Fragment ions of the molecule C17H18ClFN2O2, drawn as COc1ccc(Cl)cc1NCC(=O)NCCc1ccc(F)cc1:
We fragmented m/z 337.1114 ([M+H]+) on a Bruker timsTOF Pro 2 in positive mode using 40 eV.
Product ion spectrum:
(103.0554, 3)
(107.0734, 6)
(117.0580, 7)
(123.0612, 19)
(125.0164, 2)
(154.0061, 34)
(155.0139, 94)
(170.0375, 100)
